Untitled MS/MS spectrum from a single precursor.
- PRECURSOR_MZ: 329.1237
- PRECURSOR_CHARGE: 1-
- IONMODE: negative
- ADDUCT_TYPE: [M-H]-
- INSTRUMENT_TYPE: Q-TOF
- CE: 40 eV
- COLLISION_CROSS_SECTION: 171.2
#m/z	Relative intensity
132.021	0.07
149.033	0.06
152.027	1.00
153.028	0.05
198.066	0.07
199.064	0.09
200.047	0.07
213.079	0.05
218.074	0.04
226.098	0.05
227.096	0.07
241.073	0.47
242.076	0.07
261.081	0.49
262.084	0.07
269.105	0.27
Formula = C14H17F3N4O2
Smiles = FC(F)(F)c1n[nH]c(C)c1C(=O)NC1CCC(=O)NC12CCC2
